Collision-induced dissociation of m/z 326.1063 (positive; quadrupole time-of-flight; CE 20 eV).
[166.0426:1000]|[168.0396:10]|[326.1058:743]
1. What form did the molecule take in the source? [M+H]+
2. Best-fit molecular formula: C18H16ClN3O
3. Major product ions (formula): 166.0426 C9H9ClN+
4. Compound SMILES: Cn1c(CN2CCc3c(Cl)cccc32)nc2ccccc2c1=O
